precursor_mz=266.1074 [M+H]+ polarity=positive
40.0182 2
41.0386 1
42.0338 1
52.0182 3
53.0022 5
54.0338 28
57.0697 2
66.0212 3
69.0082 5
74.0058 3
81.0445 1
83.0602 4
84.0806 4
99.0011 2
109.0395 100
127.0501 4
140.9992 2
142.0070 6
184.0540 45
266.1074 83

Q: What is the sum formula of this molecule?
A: C11H15N5OS
Q: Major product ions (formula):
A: 184.0540 C7H10N3OS+, 142.0070 C4H4N3OS+, 109.0395 C5H5N2O+
Q: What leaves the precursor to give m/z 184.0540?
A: C4H6N2
Q: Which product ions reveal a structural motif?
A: 57.0697 = butyl cation
Q: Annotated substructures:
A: amide, pyrazole
Q: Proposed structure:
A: CC(C)Cc1nnc(NC(=O)c2ccnn2C)s1
Q: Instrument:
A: Orbitrap ID-X, MSn scans merged into one pseudo-MS2
Q: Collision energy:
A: stepped or merged NCE 20/40/45/60
